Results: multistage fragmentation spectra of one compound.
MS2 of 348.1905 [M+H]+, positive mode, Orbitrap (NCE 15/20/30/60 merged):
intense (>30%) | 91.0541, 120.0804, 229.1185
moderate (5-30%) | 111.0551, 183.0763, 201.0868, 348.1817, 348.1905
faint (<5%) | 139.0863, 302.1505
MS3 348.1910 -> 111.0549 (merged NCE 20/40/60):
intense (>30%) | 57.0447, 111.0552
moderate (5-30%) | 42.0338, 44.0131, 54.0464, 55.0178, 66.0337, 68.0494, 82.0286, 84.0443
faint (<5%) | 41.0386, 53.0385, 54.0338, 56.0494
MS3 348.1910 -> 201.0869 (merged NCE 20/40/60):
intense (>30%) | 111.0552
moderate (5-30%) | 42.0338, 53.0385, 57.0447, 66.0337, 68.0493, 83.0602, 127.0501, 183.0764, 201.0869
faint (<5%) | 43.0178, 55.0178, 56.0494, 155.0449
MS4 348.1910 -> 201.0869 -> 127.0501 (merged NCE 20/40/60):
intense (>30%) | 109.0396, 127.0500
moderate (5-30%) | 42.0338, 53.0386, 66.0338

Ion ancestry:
C18H26N3O4+ -(C13H19NO3)-> C5H7N2O+
C18H26N3O4+ -(C10H13N)-> C8H13N2O4+ -(C3H6O2)-> C5H7N2O2+
{"formula": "C18H25N3O4", "smiles": "CCOC(=O)NN=C1CCN(Cc2ccccc2)CC1C(=O)OCC"}
